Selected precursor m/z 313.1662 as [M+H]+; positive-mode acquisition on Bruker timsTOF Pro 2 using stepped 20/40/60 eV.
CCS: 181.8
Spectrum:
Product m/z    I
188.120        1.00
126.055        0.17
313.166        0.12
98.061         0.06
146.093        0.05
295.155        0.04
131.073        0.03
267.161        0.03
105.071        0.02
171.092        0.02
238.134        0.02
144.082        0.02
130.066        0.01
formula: C17H20N4O2
smiles: Cc1cc(C)cc(-c2cc(NC(=O)C3CCNC(=O)C3)[nH]n2)c1
name: N-[3-(3,5-dimethylphenyl)-1H-pyrazol-5-yl]-2-oxopiperidine-4-carboxamide
